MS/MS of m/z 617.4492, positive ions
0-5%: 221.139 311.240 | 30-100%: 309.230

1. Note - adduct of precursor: [2M+H]+
2. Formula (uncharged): C16H28N4O2
3. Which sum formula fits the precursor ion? C32H57N8O4+
4. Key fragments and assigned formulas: 309.230 C16H29N4O2+, 221.139 C11H17N4O+
5. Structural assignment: COC1(C)CCCN(C(=O)Nc2cnn(C(C)(C)C)c2)CC1
6. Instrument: Bruker timsTOF Pro 2
7. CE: 20 eV
